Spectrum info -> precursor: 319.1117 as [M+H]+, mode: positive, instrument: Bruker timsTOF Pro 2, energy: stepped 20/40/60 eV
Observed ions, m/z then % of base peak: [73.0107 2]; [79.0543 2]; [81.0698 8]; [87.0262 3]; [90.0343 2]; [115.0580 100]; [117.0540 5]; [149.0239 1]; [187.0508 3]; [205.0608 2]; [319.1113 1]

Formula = C16H18N2O3S
Smiles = Cc1nnc(-c2cccc(C(=O)OCC3CCSCC3)c2)o1
